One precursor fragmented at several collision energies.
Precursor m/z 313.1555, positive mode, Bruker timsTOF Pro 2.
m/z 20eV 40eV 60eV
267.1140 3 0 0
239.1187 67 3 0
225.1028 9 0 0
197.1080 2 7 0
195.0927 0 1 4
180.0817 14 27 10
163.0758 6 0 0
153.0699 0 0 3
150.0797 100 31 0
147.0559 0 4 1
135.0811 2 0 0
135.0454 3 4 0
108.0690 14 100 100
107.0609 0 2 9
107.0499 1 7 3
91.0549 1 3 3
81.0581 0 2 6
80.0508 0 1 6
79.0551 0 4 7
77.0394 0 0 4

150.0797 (C8H10N2O+) dominates at low energy and 108.0690 (C6H8N2+) at high energy.
1. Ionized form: [M+H]+
2. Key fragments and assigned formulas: 239.1187 C15H15N2O+; 180.0817 C13H10N+; 150.0797 C8H10N2O+; 108.0690 C6H8N2+
3. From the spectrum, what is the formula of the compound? C18H20N2O3
4. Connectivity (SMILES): c1(NC(C(=O)OCC)c2ccccc2)ccc(NC(C)=O)cc1
5. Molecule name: ethyl 2-[(4-acetamidophenyl)amino]-2-phenylacetate
